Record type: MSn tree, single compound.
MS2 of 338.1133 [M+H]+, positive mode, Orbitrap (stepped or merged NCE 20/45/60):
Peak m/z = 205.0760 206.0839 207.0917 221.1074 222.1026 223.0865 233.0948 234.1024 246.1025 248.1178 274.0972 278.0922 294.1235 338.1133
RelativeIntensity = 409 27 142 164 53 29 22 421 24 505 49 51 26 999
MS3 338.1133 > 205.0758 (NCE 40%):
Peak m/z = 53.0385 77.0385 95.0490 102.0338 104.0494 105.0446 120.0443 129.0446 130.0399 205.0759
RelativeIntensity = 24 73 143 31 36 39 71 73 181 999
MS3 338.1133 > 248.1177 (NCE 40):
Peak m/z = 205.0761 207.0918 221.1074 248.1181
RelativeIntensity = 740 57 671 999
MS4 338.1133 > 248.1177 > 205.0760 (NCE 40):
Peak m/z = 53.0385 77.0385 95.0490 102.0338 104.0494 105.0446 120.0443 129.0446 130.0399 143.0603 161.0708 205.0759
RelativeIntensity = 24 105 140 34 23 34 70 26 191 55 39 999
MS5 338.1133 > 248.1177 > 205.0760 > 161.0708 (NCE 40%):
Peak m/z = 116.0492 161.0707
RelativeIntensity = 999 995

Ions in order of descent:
C18H16N3O4+ -(C4H7NO4)-> C14H9N2+
C18H16N3O4+ -(C2H2O4)-> C16H14N3+ -(C2H5N)-> C14H9N2+
- Elemental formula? C18H15N3O4
- Deduced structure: O=C(O)CC(Nc1nc(-c2ccccc2)nc2ccccc12)C(=O)O
